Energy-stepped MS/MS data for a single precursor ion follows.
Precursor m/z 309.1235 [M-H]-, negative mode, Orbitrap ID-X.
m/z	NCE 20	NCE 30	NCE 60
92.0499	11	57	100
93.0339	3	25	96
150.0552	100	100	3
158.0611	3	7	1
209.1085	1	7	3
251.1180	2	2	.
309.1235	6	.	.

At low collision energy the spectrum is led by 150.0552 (C8H8NO2-); at high energy, 92.0499 (C6H6N-) takes over.
FORMULA	C18H18N2O3
SMILES	C(=O)(COc1ccccc1)NC1CC(=O)N(c2ccccc2)C1
